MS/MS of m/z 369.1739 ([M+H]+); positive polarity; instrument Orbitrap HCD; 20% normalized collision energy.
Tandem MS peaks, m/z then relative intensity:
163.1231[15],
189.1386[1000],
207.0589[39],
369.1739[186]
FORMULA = C20H24N4OS
PRECURSOR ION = C20H25N4OS+
SMILES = Cc1sc2nc(C(C)N3CC(N)C(c4ccccc4)C3)[nH]c(=O)c2c1C
